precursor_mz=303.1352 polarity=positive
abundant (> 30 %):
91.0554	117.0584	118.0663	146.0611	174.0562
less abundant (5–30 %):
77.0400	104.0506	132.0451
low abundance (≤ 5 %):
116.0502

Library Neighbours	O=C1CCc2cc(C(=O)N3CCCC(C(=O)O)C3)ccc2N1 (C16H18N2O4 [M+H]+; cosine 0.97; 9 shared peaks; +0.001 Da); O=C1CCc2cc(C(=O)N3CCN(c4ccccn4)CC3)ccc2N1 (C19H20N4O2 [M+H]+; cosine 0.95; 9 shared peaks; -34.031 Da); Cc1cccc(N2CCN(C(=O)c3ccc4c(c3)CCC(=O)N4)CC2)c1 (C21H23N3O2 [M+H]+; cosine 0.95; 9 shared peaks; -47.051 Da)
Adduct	[M+H]+
Formula	C16H18N2O4
Precursor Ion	C16H19N2O4+
Fragments	174.0562 C10H8NO2+; 146.0611 C9H8NO+; 118.0663 C8H8N+; 117.0584 C8H7N+; 91.0554 C7H7+
Diagnostic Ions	91.0554 = benzyl/tropylium; 77.0400 = phenyl
Groups	carboxylic acid; amide; lactam; benzene ring; pyrrolidine
Smiles	CC1(C(=O)O)CCN(C(=O)c2ccc3c(c2)CCC(=O)N3)C1
Instrument	Bruker timsTOF Pro 2
Collision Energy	60 eV
